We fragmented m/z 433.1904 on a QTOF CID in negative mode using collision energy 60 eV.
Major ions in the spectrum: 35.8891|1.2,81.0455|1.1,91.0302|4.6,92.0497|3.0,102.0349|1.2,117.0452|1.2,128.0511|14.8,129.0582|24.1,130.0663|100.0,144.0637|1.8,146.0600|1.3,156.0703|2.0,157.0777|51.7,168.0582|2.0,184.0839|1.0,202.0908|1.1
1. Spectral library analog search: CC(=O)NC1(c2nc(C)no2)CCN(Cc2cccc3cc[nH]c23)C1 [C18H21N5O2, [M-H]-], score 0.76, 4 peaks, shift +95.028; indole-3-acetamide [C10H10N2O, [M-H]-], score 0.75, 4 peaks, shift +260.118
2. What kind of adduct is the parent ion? [M+HCOO]-
3. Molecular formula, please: C23H24N4O2
4. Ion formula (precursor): C24H25N4O4-
5. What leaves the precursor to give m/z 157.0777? C14H16N2O4
6. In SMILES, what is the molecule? O=C(NC(c1ccccc1)C1CCOC1)N1Cc2cnn(-c3ccccc3)c2C1
